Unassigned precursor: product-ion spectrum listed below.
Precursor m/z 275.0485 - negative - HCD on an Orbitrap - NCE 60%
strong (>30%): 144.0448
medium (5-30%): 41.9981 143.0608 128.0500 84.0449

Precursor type [M-H]-; M(neutral) = 275.0485 + 1.0073 = 276.0558 Da.
Of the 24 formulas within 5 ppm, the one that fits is C13H12N2O3S (-3.9 ppm, RDBE 9).
Formulas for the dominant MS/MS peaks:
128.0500 C9H6N-, loss of C4H5NO3S
84.0449 C4H6NO-, loss of C9H5NO2S
41.9981 CNO-, loss of C12H11NO2S; cyanate
Compound: S(=O)(=O)(NC(=O)C1CC1)c1cccc2ncccc12; Formula: C13H12N2O3S
